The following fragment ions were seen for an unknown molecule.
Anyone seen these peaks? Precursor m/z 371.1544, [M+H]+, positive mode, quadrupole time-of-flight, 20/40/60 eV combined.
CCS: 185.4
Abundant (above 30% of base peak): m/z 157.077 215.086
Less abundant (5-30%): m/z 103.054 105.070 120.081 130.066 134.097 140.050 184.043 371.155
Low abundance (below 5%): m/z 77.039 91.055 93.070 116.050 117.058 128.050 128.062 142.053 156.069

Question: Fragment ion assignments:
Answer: 157.077 C10H9N2+; 140.050 C10H6N+; 130.066 C9H8N+; 120.081 C8H10N+; 105.070 C8H9+
Question: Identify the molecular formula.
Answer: C19H22N4O2S
Question: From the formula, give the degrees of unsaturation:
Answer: 11
Question: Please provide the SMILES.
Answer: CNS(=O)(=O)Cc1ccccc1CNCc1c[nH]nc1-c1ccccc1
